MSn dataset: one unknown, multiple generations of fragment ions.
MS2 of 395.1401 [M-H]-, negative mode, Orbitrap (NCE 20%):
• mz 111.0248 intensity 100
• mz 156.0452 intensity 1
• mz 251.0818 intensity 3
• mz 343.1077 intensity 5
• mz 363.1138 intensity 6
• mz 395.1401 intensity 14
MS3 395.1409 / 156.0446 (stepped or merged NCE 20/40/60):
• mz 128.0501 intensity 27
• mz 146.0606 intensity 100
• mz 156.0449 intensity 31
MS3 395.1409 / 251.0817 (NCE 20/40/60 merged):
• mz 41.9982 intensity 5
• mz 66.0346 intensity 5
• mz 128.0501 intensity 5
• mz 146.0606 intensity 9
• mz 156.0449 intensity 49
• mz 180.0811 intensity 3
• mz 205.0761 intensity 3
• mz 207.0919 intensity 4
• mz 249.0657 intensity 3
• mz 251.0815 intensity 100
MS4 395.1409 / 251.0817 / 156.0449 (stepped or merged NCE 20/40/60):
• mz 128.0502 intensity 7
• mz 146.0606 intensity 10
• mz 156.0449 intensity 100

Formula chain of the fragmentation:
C22H20FN2O4-, minus C12H14FNO3 gives C10H6NO-
C22H20FN2O4-, minus C7H9FO2 gives C15H11N2O2-, minus C5H5NO gives C10H6NO-
{"formula": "C22H21FN2O4", "smiles": "COC(=O)C1CC(Oc2ccccc2F)CN1C(=O)Cc1c[nH]c2ccccc12"}
